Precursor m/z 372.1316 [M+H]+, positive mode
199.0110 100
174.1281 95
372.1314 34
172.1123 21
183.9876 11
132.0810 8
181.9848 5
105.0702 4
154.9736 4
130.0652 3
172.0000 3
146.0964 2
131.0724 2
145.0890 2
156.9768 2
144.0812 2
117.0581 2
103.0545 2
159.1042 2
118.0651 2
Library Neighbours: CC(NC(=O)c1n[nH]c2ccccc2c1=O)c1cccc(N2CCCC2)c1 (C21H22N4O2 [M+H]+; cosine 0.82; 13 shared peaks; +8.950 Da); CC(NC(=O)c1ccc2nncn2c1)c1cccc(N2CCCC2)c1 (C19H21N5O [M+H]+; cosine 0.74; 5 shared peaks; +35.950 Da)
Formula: C18H21N5S2
Fragments: 199.0110 C6H7N4S2+; 174.1281 C12H16N+; 172.1123 C12H14N+
Smiles: CSc1nc2ncnc(NC(C)c3cccc(N4CCCC4)c3)c2s1
Instrument: Bruker timsTOF Pro 2
Collision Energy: 20/40/60 eV combined
Ccs: 189.4
